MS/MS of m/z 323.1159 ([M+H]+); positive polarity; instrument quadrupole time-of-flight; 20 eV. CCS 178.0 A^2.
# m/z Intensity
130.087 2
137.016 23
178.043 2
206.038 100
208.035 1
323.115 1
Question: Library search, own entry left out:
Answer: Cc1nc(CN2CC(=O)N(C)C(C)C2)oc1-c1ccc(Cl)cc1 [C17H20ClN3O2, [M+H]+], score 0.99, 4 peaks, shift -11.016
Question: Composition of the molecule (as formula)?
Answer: C16H19ClN2O3
Question: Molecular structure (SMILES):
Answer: Cc1nc(CN(CC(=O)O)C(C)C)oc1-c1ccc(Cl)cc1
